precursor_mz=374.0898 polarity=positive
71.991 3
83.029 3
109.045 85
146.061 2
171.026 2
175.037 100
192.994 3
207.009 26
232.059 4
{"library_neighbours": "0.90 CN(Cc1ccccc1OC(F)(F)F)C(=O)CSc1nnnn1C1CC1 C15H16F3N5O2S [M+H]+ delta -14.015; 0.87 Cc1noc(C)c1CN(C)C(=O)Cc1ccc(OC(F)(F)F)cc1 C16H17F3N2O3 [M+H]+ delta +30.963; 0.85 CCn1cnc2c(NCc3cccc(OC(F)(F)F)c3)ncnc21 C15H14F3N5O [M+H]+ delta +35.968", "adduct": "[M+H]+", "neutral_mass": "373.0820", "formula": "C14H14F3N5O2S", "fragments": "175.037 C8H6F3O+", "smiles": "O=C(CSc1nnnn1C1CC1)NCc1ccccc1OC(F)(F)F", "instrument": "Bruker timsTOF Pro 2", "collision_energy": "40 eV", "ccs": "178.8"}
